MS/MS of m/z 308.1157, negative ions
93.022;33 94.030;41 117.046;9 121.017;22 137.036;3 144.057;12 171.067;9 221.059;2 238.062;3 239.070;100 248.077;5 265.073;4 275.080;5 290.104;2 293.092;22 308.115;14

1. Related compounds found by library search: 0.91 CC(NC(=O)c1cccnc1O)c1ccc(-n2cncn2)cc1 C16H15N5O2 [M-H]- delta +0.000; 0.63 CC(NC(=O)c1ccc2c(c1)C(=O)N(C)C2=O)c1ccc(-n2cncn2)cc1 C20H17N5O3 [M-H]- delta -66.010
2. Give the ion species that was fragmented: [M-H]-
3. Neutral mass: 309.1226
4. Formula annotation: C16H15N5O2
5. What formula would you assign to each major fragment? 293.092 C15H11N5O2-, 275.080 C15H9N5O-, 171.067 C9H7N4-, 144.057 C8H6N3-, 117.046 C7H5N2-, 94.030 C5H4NO-
6. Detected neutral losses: CH3 (a methyl radical) to 293.092
7. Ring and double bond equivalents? 12
8. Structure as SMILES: c1(-n2cncn2)ccc(C(C)NC(=O)c2cnccc2O)cc1
9. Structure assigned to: 4-hydroxy-N-{1-[4-(1H-1,2,4-triazol-1-yl)phenyl]ethyl}pyridine-3-carboxamide
10. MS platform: Bruker timsTOF Pro 2
11. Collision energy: 40 eV
12. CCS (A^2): 178.5
